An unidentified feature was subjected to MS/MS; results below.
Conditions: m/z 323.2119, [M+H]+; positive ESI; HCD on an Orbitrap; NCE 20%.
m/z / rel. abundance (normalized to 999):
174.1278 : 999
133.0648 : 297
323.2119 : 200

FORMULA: C21H26N2O
SMILES: Cc1ccc(C(=O)NCCc2ccc3c(c2)CCCN3C)cc1C
